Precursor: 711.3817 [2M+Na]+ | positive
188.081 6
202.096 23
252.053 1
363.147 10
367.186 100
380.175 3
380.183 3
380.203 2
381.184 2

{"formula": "C17H24N6O2", "fragments": "367.186 C17H24N6NaO2+, 202.096 C9H13N3NaO+, 188.081 C10H10N3O+", "smiles": "CC(C)(C)n1nccc1NC(=O)NC1(c2ncccn2)CCOCC1", "instrument": "Bruker timsTOF Pro 2", "collision_energy": "40 eV", "ccs": "269.4"}
